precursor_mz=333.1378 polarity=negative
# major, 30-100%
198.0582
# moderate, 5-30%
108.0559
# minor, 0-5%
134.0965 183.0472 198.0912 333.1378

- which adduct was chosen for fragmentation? [M-H]-
- Predicted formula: C16H22N4O2S
- Annotate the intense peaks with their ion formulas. 108.0559 C5H6N3-
- What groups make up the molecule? sulfonamide; benzene ring
- What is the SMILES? Cc1ccc(NCCNS(=O)(=O)c2cc(C)c(C)cc2C)nn1
- Instrument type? Orbitrap ID-X
- Energy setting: NCE 45%
